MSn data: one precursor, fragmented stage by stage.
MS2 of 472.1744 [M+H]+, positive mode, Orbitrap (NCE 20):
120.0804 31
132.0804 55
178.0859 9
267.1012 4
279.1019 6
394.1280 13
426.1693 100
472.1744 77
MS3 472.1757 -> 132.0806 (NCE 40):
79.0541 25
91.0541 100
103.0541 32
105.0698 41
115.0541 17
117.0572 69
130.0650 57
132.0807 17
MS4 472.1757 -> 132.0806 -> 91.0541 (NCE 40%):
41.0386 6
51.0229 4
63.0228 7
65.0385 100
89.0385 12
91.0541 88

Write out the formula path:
C28H26NO6+ -(C19H16O6)-> C9H10N+ -(C2H3N)-> C7H7+
formula	C28H25NO6
smiles	Cc1c(Cc2ccccc2)c(=O)oc2cc(OCC(=O)NC(Cc3ccccc3)C(=O)O)ccc12
